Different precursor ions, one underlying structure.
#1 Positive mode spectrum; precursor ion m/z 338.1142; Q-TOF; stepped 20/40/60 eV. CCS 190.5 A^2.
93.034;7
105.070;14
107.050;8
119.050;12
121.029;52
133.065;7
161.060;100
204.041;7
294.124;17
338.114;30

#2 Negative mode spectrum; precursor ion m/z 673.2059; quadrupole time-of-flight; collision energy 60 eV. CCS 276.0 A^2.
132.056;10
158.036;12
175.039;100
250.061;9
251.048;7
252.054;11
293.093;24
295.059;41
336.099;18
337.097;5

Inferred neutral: 337.1069 from 338.1142 as [M+H]+; 337.1066 from 673.2059 as [2M-H]-
From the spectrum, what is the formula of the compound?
C18H15N3O4
Identify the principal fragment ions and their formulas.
from the [2M-H]- precursor, 336.099 C18H14N3O4-, 250.061 C14H8N3O2-, 158.036 C8H4N3O-, 132.056 C7H6N3-
Please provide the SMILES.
C=CCOc1ccc(C(=O)Nc2cccc(-c3noc(=O)[nH]3)c2)cc1
